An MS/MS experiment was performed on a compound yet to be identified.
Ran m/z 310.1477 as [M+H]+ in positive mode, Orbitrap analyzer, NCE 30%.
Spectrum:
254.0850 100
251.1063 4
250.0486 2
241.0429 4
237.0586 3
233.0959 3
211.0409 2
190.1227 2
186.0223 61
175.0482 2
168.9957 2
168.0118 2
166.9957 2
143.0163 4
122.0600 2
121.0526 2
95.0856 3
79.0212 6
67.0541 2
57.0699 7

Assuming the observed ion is [M+H]+, M is 310.1477 - 1.0073 = 309.1404 Da.
Mass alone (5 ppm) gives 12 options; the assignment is C16H23NO3S, error +1.8 ppm, RDBE 6.
Taking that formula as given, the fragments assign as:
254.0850 C12H16NO3S+, loss of butene (C4H8)
186.0223 C7H8NO3S+, loss of C9H16
143.0163 C6H7O2S+, loss of C10H17NO
79.0212 C2H7OS+, loss of C14H17NO2
57.0699 C4H9+, loss of C12H15NO3S; butyl cation
Substructure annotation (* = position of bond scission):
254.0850 *NC(=O)c1ccc(S(=O)(=O)C2CCCC2)cc1
186.0223 *NC(=O)c1ccc(S(*)(=O)=O)cc1
143.0163 *c1ccc(S(*)(=O)=O)cc1
57.0699 *C(C)(C)C
Verdict: CC(C)(C)NC(=O)c1ccc(S(=O)(=O)C2CCCC2)cc1 (formula C16H23NO3S).
